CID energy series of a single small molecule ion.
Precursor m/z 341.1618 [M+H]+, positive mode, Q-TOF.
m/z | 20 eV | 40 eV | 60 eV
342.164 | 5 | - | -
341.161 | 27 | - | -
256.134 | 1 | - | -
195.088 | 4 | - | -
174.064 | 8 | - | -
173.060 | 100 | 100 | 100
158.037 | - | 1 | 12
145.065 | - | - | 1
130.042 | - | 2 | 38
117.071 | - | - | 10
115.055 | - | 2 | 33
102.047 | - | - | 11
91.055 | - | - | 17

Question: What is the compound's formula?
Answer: C18H20N4O3
Question: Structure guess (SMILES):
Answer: CCc1ccc2occ(C(=O)N3CCC(n4cn[nH]c4=O)CC3)c2c1
